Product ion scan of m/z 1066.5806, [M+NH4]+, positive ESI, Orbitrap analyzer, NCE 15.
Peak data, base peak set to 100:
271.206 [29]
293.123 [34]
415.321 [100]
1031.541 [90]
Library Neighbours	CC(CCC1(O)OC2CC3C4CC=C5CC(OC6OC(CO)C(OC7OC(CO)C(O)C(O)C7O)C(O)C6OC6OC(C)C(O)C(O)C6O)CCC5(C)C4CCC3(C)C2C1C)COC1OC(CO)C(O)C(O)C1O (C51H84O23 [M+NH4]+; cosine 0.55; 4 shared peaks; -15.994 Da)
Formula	C51H84O22
Np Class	Terpenoids; Steroids
Smiles	CC(CCC1(O)OC2CC3C4CC=C5CC(OC6OC(CO)C(OC7OC(C)C(O)C(O)C7O)C(O)C6OC6OC(C)C(O)C(O)C6O)CCC5(C)C4CCC3(C)C2C1C)COC1OC(CO)C(O)C(O)C1O
Reported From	Tribulus terrestris, Trigonella foenum-graecum, Asparagus officinalis, Dioscorea collettii and others
